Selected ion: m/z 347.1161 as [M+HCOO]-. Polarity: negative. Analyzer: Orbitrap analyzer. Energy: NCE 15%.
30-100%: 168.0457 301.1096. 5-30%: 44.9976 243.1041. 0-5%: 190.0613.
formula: C15H15FN4O2
groups: amide, benzene ring, aryl fluoride
smiles: O=C(COc1ccc(F)cc1)NC1CN(c2cnccn2)C1
name: 2-(4-fluorophenoxy)-N-[1-(pyrazin-2-yl)azetidin-3-yl]acetamide
